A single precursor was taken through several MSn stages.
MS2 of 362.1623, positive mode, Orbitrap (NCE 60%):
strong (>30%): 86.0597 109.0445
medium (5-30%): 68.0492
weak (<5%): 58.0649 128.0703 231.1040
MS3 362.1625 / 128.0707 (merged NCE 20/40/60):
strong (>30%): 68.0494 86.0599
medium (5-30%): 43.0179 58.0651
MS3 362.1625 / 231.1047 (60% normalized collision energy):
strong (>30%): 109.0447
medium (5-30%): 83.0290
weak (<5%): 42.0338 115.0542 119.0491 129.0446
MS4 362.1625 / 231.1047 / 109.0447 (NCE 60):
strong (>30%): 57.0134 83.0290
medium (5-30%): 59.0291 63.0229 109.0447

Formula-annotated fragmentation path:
C17H21FN5O3+, minus C11H11FN4O gives C6H10NO2+
C17H21FN5O3+, minus C5H9NO3 gives C12H12FN4+, minus C5H6N4 gives C7H6F+
What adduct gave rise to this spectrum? [M+H]+. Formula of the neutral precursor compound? C17H20FN5O3. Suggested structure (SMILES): CC(=O)N1CC(O)CC1C(=O)Nc1nnn(Cc2ccccc2F)c1C.
